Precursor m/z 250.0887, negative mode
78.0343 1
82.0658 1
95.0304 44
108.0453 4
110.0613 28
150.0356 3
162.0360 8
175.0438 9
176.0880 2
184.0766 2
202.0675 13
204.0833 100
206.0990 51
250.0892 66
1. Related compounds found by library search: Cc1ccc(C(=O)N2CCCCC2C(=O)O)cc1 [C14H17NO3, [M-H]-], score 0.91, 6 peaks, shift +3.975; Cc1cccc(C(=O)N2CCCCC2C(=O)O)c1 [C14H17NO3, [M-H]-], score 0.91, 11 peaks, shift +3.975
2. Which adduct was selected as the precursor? [M-H]-
3. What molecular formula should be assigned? C13H14FNO3
4. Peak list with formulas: 206.0990 C12H13FNO-; 204.0833 C12H11FNO-; 95.0304 C6H4F-
5. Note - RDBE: 7
6. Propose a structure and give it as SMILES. O=C(O)C1CCCCN1C(=O)c1ccc(F)cc1
7. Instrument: Bruker timsTOF Pro 2
8. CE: 20/40/60 eV combined
9. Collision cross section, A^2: 157.0
